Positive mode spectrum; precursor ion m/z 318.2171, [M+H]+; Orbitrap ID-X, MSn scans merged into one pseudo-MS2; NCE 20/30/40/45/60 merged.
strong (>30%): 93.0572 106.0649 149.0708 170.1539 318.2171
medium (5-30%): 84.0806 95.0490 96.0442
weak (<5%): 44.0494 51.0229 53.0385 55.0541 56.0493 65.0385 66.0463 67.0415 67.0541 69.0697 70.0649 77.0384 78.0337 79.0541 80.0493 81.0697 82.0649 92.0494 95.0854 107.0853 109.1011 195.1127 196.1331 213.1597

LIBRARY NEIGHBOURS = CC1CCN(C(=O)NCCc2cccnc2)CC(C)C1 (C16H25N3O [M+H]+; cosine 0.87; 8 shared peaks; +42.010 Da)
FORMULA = C18H27N3O2
DIAGNOSTIC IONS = 84.0806 = tetrahydropyridinium (piperidine type)
SMILES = O=C(NCCc1cccnc1)N1CCC(C2CCOCC2)CC1
